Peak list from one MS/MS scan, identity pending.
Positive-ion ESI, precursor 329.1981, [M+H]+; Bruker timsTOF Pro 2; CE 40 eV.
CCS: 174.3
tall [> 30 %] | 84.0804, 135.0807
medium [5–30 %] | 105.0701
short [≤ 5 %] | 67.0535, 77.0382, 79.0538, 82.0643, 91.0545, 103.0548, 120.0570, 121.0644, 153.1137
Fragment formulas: 153.1137 C7H13N4+, 135.0807 C9H11O+, 105.0701 C8H9+, 84.0804 C5H10N+. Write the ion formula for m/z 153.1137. C7H13N4+. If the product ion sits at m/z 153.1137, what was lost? C11H12O2. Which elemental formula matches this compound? C18H24N4O2. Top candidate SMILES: COc1ccc(C(C)CC(=O)N2CCC(n3ccnn3)CC2)cc1.
